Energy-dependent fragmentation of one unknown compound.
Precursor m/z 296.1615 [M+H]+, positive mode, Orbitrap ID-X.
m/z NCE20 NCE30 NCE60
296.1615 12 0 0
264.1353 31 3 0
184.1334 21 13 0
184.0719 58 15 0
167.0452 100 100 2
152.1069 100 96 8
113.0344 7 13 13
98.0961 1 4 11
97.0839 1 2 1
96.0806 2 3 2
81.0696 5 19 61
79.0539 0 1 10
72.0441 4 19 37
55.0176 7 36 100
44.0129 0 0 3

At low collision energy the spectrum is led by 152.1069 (C9H14NO+); at high energy, 55.0176 (C3H3O+) takes over.
- Fragment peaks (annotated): 264.1353 C13H18N3O3+; 184.1334 C10H18NO2+; 184.0719 C7H10N3O3+; 167.0452 C7H7N2O3+; 152.1069 C9H14NO+; 113.0344 C4H5N2O2+; 98.0961 C6H12N+; 81.0696 C6H9+
- What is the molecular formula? C14H21N3O4
- Write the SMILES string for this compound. COC1CCCC(NC(=O)CCn2cc[nH]c(=O)c2=O)C1
